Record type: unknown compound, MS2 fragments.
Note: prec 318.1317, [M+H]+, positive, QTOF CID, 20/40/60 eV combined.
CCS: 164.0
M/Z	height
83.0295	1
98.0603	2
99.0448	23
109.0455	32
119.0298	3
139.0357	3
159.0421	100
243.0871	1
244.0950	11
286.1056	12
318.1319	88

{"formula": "C15H18F3NO3", "groups": "ester, methoxy, tertiary amine, benzene ring, morpholine, trifluoromethyl", "smiles": "COC(=O)CC1CN(Cc2ccccc2C(F)(F)F)CCO1"}
